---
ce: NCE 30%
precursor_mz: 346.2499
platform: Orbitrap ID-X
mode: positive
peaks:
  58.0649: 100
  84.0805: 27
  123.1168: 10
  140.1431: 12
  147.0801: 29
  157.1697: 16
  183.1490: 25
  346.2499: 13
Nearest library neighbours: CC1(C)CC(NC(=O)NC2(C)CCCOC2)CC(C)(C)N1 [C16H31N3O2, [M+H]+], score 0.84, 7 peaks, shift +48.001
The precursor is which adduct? [M+H]+
Neutral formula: C20H31N3O2
Key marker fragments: 84.0805 = tetrahydropyridinium (piperidine type)
Give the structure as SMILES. CC1(C)CC(NC(=O)NC2CCCOc3ccccc32)CC(C)(C)N1
